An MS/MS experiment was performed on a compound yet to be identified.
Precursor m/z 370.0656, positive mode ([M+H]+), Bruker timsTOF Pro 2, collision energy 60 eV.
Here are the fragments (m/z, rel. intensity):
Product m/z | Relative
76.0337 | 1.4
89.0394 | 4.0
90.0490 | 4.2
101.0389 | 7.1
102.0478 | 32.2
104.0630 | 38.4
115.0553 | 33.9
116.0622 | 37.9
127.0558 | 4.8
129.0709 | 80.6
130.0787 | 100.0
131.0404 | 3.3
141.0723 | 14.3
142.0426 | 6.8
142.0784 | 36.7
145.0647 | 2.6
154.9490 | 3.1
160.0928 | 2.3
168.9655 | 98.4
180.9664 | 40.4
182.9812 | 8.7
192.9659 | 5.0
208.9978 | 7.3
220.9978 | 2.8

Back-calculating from [M+H]+, 370.0656 - 1.0073 yields a neutral mass of 369.0583 Da.
The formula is C16H20BrNO4 (+2.0 ppm, RDBE 7).
Interpretation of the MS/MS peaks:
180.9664 C8H6Br+, loss of C8H15NO4
168.9655 C7H6Br+, loss of C9H15NO4
142.0784 C11H10+, loss of C5H11BrNO4
130.0787 C10H10+, loss of C6H11BrNO4
129.0709 C10H9+, loss of C6H12BrNO4
Structure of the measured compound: 3-{1-[4-(3-bromophenyl)oxan-4-yl]-N-methylformamido}propanoic acid, C16H20BrNO4, CN(CCC(=O)O)C(=O)C1(c2cccc(Br)c2)CCOCC1.
